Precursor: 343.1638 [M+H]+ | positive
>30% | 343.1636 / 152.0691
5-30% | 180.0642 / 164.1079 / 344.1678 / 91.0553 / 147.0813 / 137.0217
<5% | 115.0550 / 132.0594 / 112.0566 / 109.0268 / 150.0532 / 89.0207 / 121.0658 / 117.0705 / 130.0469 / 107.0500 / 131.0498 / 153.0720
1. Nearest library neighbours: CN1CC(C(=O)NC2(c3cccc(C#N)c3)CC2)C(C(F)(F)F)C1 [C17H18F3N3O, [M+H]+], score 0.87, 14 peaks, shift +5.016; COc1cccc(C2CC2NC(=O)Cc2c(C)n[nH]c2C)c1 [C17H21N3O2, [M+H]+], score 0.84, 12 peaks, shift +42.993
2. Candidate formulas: C17H21F3N2O2 (+3.0 ppm), C22H24ClF (+4.3 ppm), C14H25F3N2O2S (-6.9 ppm), C9H23FN8O3S (-9.5 ppm); 54 CHNOPSFCl formulas within 10 ppm
3. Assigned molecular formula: C17H21F3N2O2
4. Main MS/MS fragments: 180.0642 C7H9F3NO+; 152.0691 C6H9F3N+; 137.0217 C5H4F3O+
5. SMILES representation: COc1cccc(C2(NC(=O)C3CN(C)CC3C(F)(F)F)CC2)c1
6. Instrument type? Bruker timsTOF Pro 2
7. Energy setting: 20/40/60 eV combined
8. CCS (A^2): 173.5
